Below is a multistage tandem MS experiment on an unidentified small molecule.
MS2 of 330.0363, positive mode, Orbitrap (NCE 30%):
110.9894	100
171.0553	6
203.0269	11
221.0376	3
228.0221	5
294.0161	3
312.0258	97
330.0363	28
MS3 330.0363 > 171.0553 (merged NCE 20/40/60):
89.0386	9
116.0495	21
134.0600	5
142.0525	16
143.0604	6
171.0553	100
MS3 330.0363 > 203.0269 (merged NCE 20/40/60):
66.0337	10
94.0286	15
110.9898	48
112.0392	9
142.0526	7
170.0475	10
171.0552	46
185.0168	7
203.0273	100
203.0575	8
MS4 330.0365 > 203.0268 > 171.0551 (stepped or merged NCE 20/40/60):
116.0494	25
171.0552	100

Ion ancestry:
C15H12N3O2S2+ -(C5H5NOS)-> C10H7N2OS+ -(S)-> C10H7N2O+
Question: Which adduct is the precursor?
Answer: [M+H]+
Question: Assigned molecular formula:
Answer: C15H11N3O2S2
Question: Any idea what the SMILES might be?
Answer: O=C(Nc1cccc(NC(=O)c2cccs2)n1)c1cccs1
